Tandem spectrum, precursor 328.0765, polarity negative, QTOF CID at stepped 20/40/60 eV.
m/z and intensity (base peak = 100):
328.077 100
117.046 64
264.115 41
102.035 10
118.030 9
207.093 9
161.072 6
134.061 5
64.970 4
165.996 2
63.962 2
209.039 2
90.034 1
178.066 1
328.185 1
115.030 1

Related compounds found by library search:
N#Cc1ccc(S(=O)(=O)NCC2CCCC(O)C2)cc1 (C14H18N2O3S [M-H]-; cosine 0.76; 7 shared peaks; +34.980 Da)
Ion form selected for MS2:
[M-H]-
Formula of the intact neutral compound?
C16H15N3O3S
Exercise: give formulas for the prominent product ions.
161.072 C9H9N2O-, 134.061 C8H8NO-, 118.030 C7H4NO-, 117.046 C7H5N2-, 102.035 C7H4N-
Determine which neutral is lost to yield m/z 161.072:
C7H5NO2S
Any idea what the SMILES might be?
CNC(=O)c1cccc(CNS(=O)(=O)c2ccc(C#N)cc2)c1
What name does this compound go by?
3-[(4-cyanobenzenesulfonamido)methyl]-N-methylbenzamide
